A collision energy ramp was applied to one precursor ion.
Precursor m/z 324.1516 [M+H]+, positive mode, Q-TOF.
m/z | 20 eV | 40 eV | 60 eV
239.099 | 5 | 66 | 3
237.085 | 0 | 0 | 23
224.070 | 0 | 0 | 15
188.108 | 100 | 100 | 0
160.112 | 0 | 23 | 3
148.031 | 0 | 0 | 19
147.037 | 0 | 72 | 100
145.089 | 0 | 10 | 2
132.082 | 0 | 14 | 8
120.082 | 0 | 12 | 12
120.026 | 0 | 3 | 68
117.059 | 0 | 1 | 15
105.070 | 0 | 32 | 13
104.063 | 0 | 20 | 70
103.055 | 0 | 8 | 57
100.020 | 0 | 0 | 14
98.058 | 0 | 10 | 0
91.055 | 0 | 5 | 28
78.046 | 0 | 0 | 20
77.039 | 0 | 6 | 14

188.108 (C12H14NO+) is most intense at low collision energy but is overtaken by 147.037 (C8H4FN2+) at high collision energy.
Question: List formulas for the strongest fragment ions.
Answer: 239.099 C15H12FN2+; 188.108 C12H14NO+; 160.112 C11H14N+; 147.037 C8H4FN2+; 145.089 C10H11N+; 120.026 C7H3FN+; 105.070 C8H9+; 98.058 C5H8NO+
Question: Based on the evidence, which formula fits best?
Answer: C19H18FN3O
Question: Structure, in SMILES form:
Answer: c1cc(CN2CCCC2=O)ccc1CNc1ccc(F)cc1C#N
